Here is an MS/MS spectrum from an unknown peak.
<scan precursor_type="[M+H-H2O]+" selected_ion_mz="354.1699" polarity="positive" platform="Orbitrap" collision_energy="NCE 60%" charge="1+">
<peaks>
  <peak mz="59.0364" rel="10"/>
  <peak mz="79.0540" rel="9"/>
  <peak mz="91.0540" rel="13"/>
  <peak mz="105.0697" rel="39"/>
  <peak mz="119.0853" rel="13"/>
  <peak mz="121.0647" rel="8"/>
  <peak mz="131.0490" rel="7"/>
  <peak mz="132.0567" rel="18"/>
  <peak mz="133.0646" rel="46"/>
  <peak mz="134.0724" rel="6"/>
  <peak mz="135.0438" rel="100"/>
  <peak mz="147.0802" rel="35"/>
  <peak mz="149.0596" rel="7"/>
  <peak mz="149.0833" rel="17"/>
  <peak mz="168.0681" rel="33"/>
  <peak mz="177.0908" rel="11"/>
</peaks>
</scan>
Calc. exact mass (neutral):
371.1733
Which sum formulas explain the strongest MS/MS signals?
147.0802 C10H11O+, 135.0438 C8H7O2+, 133.0646 C9H9O+, 132.0567 C9H8O+, 105.0697 C8H9+
Molecular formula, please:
C21H25NO5
How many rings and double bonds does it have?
10
What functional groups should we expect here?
amide, alcohol, benzene ring, furan
Output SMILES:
CC1(C)Cc2cccc(OCC(=O)NCC3(O)CCCc4occc43)c2O1
